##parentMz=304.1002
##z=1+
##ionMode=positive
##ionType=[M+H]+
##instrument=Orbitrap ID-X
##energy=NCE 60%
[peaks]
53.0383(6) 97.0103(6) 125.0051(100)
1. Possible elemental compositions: C16H17NO3S (0.0 ppm), C6H13ClF3N9 (-1.7 ppm), C8H21N3O5S2 (+2.2 ppm), C11H18ClN5OS (+2.9 ppm), C10H18N5O2PS (+3.4 ppm); 24 CHNOPSFCl formulas within 5 ppm
2. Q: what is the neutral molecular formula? C16H17NO3S
3. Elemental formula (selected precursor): C16H18NO3S+
4. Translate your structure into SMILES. Cc1ccc(C(=O)OCC(=O)NCCc2ccccc2)s1
